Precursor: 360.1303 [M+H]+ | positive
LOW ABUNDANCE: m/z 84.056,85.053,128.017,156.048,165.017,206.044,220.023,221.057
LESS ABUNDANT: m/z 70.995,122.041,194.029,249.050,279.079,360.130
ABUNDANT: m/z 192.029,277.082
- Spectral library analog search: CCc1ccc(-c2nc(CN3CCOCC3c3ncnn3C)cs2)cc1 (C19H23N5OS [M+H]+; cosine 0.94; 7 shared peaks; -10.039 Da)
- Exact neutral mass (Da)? 359.1216
- Elemental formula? C17H18FN5OS
- Assign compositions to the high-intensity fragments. 277.082 C14H14FN2OS+; 249.050 C12H10FN2OS+; 206.044 C11H9FNS+; 192.029 C10H7FNS+
- Proposed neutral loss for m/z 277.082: C3H5N3
- Elucidated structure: Cn1ncnc1C1COCCN1Cc1csc(-c2ccccc2F)n1
- Instrument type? Bruker timsTOF Pro 2
- Collision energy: 20/40/60 eV combined
- Collision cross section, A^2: 177.1
